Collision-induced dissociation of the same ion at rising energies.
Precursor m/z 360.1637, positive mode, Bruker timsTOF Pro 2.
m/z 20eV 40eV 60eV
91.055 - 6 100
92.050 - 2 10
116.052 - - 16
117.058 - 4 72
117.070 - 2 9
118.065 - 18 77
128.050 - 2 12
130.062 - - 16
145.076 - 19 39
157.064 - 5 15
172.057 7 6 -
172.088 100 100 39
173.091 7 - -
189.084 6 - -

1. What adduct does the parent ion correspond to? [M+H]+
2. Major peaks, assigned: 145.076 C9H9N2+; 118.065 C8H8N+; 92.050 C6H6N+; 91.055 C7H7+
3. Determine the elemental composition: C18H19F2N5O
4. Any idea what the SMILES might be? CC(NCc1cccnc1OCC(F)F)c1ccc(-n2cncn2)cc1
